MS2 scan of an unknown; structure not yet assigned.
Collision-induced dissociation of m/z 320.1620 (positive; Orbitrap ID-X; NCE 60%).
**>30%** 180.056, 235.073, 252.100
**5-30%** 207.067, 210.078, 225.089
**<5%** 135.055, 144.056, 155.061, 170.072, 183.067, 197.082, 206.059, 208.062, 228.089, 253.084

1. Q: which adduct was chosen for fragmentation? [M+H]+
2. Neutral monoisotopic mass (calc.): 319.1545
3. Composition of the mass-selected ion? C17H18N7+
4. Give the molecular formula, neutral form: C17H17N7
5. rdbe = 13
6. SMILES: Nc1ncnc2c1c(-c1cnc3[nH]ccc3c1)nn2C1CCCC1
